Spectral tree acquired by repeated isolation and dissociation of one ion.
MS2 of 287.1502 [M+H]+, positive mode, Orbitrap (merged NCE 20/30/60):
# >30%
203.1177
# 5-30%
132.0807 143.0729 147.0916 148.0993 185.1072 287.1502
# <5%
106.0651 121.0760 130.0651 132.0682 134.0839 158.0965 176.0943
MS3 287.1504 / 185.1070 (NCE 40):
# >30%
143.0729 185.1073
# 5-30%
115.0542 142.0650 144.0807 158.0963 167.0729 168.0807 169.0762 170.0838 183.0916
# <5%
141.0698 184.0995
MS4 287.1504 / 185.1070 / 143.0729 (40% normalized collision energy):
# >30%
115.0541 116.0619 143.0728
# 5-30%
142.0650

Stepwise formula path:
C15H19N4O2+, minus C3H6N2O2 gives C12H13N2+, minus C2H4N gives C10H9N+
- Chemical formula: C15H18N4O2
- What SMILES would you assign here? Cc1noc(C(C)Nc2ccc3c(c2)CCCC(=O)N3)n1
